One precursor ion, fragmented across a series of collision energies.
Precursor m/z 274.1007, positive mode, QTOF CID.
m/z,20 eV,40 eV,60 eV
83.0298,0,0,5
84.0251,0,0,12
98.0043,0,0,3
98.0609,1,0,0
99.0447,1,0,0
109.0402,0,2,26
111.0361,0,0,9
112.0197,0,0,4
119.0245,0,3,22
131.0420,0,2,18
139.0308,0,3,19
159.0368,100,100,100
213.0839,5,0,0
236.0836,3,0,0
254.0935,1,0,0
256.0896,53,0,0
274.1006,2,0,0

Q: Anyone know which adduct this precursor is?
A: [M+H]+
Q: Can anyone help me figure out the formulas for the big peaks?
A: 256.0896 C11H12F2N3O2+; 159.0368 C6H5F2N2O+; 139.0308 C6H4FN2O+; 131.0420 C5H5F2N2+; 119.0245 C6H3N2O+; 109.0402 C5H5N2O+
Q: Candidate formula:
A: C11H13F2N3O3
Q: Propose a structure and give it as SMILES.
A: Cn1ncc(C(=O)NCC2(C(=O)O)CC2)c1C(F)F
Q: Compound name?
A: 1-({[5-(difluoromethyl)-1-methyl-1H-pyrazol-4-yl]formamido}methyl)cyclopropane-1-carboxylic acid
